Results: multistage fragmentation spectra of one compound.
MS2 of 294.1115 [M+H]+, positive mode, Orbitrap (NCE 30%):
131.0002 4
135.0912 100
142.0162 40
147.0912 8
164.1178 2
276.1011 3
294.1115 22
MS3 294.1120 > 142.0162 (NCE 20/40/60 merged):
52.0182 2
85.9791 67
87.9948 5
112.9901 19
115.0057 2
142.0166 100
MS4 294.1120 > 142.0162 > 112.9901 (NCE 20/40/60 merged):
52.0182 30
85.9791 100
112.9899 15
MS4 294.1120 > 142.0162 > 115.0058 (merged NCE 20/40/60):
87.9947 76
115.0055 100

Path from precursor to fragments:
C13H17ClN5O+ -(C8H12N2O)-> C5H5ClN3+ -(CH3N)-> C4H2ClN2+
C13H17ClN5O+ -(C8H12N2O)-> C5H5ClN3+ -(CHN)-> C4H4ClN2+
1. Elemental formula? C13H16ClN5O
2. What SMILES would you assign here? Cn1nccc1C1(O)CCN(c2ncncc2Cl)CC1
